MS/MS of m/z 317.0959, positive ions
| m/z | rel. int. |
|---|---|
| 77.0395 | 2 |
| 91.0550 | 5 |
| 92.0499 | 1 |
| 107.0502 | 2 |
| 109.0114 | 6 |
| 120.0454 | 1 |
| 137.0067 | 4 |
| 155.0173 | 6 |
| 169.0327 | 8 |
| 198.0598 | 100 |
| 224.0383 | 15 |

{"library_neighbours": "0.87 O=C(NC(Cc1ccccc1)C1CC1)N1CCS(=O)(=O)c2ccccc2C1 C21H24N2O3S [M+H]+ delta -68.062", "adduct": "[M+H]+", "formula": "C16H16N2O3S", "diagnostic_ions": "91.0550 = benzyl/tropylium", "smiles": "O=C(Nc1ccccc1)N1CCS(=O)(=O)c2ccccc2C1", "instrument": "Bruker timsTOF Pro 2", "collision_energy": "stepped 20/40/60 eV", "ccs": "167.9"}
